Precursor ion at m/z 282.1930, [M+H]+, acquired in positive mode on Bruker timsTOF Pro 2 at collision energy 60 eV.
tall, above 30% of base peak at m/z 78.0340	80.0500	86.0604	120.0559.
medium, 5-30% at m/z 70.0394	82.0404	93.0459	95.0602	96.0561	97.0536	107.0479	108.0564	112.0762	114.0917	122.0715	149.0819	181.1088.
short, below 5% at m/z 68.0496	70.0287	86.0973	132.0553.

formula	C13H23N5O2
smiles	CCN(C)C(=O)CCN1CC(OC)CC1c1ncn[nH]1
